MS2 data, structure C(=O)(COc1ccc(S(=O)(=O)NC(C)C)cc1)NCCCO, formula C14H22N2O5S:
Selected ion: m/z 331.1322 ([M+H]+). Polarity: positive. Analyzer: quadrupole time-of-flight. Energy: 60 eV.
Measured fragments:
Peak m/z: 65.038 71.036 75.022 76.031 77.038 77.041 93.032 93.035 95.049 99.068 106.041 106.064 107.050 107.053 118.070 119.072 139.992 139.997 183.036
relative abundance: 0.13 0.17 0.43 0.17 0.52 0.08 0.08 0.17 0.12 1.00 0.12 0.27 0.31 0.09 0.09 0.24 0.28 0.09 0.37
ann: [C5H5+] [C3H5NO+] [C6H3+] [C6H4+] [C6H5+] - [C6H5O+] - [C6H7O+] [C5H9NO+] [C7H6O+] [C7H8N+] [C7H7O+] - - - [C6H4O2S+] - [C8H9NO2S+]
